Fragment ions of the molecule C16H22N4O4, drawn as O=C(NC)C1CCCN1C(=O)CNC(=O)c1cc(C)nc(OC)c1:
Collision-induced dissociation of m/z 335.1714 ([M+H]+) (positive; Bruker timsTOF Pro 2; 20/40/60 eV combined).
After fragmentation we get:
70.0660 = 22
122.0607 = 3
123.0685 = 53
129.1028 = 64
150.0555 = 10
179.0821 = 100
207.0768 = 20
335.1725 = 3
